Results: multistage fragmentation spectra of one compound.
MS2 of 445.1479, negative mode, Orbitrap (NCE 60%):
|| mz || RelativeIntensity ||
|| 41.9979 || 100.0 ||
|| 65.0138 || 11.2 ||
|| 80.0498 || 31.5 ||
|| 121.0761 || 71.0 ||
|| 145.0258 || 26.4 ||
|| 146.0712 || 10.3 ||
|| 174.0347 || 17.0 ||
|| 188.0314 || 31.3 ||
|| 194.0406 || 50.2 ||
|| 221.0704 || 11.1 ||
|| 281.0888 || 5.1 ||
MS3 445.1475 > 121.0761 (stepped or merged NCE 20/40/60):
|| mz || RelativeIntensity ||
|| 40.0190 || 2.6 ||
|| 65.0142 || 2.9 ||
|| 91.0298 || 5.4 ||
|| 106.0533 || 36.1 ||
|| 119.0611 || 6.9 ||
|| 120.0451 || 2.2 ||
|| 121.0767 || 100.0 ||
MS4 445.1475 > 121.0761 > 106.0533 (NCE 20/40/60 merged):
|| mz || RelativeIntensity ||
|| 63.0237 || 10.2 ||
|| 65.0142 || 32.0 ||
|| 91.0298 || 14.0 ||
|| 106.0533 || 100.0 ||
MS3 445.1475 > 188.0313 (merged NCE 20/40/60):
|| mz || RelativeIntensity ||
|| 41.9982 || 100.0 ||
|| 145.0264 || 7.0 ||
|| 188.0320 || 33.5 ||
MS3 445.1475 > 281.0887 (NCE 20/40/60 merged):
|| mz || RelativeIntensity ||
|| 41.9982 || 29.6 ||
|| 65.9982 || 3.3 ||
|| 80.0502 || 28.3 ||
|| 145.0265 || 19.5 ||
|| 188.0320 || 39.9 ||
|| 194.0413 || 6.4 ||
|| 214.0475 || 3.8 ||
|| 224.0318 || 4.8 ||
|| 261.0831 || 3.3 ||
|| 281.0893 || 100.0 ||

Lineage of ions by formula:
C22H20F3N4O3- -(C15H11F3N2O3)-> C7H9N2- -(CH3)-> C6H6N2-
Question: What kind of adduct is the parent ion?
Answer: [M-H]-
Question: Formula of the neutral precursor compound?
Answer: C22H21F3N4O3
Question: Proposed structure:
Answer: O=C(NCc1ccco1)c1cc(C2CCN(C(=O)c3cccc(C(F)(F)F)c3)CC2)[nH]n1
